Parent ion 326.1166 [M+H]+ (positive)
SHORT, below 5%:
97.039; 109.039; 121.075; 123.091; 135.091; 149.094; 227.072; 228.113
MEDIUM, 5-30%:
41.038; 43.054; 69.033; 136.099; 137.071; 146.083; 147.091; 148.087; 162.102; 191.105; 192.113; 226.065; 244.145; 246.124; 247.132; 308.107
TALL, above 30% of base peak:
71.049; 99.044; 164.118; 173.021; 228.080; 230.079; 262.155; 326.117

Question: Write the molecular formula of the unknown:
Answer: C14H19N3O4S
Question: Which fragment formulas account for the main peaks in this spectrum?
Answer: 262.155 C14H20N3O2+, 228.080 C9H14N3O2S+, 164.118 C9H14N3+, 99.044 C5H7O2+, 71.049 C4H7O+
Question: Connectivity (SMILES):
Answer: Cc1cc2c(cc1NC(=O)C1CCOC1)N(C)S(=O)(=O)N2C
Question: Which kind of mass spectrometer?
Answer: Orbitrap ID-X
Question: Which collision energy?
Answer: merged NCE 20/30/60
